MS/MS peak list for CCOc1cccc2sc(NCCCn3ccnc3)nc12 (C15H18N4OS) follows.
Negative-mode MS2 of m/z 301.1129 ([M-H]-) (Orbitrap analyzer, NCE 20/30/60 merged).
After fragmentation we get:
57.975|2 67.030|19 150.001|13 164.004|12 177.012|61 191.028|10 272.073|70 273.081|11 301.112|100
